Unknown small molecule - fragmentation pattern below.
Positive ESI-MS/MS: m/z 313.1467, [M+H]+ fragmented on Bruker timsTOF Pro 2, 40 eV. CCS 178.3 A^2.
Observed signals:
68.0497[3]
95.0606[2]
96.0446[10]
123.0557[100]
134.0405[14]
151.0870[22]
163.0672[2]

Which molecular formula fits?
C17H17FN4O
Structure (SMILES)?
C1Cc2ncnc(OCC)c2CN1Cc1cc(C#N)ccc1F
